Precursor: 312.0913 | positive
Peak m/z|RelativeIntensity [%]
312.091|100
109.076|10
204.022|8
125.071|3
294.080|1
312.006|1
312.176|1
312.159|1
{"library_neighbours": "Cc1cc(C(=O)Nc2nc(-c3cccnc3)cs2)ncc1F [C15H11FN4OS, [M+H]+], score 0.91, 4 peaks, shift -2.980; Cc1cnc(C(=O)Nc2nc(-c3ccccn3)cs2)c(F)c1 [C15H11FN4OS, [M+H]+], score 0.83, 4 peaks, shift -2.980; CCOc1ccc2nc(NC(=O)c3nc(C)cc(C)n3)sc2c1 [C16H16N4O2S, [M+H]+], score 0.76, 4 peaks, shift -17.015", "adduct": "[M+H]+", "formula": "C15H13N5OS", "smiles": "Cc1cc(C)nc(C(=O)Nc2nc(-c3ccccn3)cs2)n1", "instrument": "Orbitrap ID-X", "collision_energy": "NCE 20%"}
